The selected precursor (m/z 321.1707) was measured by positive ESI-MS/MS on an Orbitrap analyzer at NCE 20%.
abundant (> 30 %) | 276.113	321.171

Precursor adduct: [M+H]+. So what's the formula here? C19H20N4O. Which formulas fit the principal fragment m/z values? 276.113 C17H14N3O+. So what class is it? Phenylbenzimidazoles. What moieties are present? lactam, tertiary amine, benzene ring, imidazole. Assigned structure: CN(C)Cc1ccc(-c2nc3cccc4c3n2CCNC4=O)cc1.
